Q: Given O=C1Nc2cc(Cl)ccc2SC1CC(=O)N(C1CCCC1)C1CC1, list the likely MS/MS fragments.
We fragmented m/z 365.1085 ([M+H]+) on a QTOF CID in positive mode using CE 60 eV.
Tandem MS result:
strong (>30%): 169.9832 197.9782
medium (5-30%): 193.9832 221.9786 183.9990 134.0069
weak (<5%): 142.9722 159.0142 149.0302 154.0061
Ion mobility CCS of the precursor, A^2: 186.3
